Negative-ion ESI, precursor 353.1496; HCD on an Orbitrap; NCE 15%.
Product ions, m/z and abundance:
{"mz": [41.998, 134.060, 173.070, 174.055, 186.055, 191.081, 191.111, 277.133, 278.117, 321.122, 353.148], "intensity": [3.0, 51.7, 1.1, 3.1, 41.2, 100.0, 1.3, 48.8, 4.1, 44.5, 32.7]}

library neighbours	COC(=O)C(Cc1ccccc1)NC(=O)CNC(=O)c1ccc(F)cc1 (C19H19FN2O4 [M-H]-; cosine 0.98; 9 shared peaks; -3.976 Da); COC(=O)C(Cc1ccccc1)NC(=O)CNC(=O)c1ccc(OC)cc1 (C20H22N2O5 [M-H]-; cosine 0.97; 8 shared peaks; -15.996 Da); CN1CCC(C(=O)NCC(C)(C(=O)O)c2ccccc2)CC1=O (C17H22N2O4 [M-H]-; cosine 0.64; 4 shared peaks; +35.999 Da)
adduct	[M-H]-
neutral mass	354.1580
formula	C20H22N2O4
fragments	321.122 C19H17N2O3-; 278.117 C18H16NO2-; 277.133 C18H17N2O-; 191.081 C10H11N2O2-; 186.055 C11H8NO2-; 174.055 C10H8NO2-; 134.060 C8H8NO-; 41.998 CNO-
smiles	C(NC(=O)c1ccc(C)cc1)C(=O)NC(Cc1ccccc1)C(=O)OC
